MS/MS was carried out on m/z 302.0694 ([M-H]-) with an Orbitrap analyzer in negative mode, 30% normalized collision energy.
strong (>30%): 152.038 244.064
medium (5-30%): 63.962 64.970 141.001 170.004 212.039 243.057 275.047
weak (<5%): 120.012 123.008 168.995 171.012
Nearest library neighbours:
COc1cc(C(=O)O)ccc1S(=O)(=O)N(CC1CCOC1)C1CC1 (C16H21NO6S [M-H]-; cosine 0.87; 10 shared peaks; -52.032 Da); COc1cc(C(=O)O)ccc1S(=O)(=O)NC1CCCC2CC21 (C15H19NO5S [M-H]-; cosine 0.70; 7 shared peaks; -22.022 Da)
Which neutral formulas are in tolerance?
C11H12F3N5S (+0.4 ppm), C12H17NO6S (-3.2 ppm), C8H10F5N5O2 (+4.0 ppm), C12H14FNO7 (+4.1 ppm), C8H14ClN9S (-4.8 ppm); 24 CHNOPSFCl formulas within 5 ppm
What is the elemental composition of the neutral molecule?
C12H17NO6S
Note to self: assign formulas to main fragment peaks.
275.047 C10H13NO6S-; 244.064 C10H14NO4S-; 243.057 C10H13NO4S-; 212.039 C9H10NO3S-; 170.004 C7H6O3S-; 152.038 C4H10NO3S-; 64.970 HO2S-; 63.962 O2S-
Give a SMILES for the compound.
COCCN(C)S(=O)(=O)c1ccc(C(=O)O)cc1OC
